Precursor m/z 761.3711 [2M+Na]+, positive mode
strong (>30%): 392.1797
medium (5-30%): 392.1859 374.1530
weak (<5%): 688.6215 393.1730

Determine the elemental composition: C18H23N7O2
MS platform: Bruker timsTOF Pro 2
Energy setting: 40 eV
CCS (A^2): 270.0
